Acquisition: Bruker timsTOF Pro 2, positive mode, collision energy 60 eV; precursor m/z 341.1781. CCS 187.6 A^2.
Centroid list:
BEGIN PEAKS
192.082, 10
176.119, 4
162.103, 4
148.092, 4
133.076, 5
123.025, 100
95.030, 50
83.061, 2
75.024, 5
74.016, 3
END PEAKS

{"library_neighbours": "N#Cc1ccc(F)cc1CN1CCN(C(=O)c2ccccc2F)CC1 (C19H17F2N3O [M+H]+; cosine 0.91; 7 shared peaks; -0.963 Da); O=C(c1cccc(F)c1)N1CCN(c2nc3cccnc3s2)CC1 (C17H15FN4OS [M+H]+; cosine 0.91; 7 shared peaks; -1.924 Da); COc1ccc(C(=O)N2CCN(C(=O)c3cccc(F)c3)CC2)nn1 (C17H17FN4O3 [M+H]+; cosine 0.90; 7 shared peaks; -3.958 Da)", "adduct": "[M+H]+", "candidate_formulas": "C17H26FN2O2P (-2.3 ppm), C19H21FN4O (+2.6 ppm), C11H20N10O3 (-3.4 ppm); 43 CHNOPSFCl formulas within 10 ppm", "formula": "C19H21FN4O", "precursor_ion": "C19H22FN4O+", "fragments": "192.082 C11H11FNO+; 176.119 C10H14N3+; 133.076 C8H9N2+; 123.025 C7H4FO+; 95.030 C6H4F+", "smiles": "Cc1cc(N2CCN(C(=O)c3ccc(F)cc3)CC2)nc(C2CC2)n1", "name": "2-cyclopropyl-4-[4-(4-fluorobenzoyl)piperazin-1-yl]-6-methylpyrimidine"}
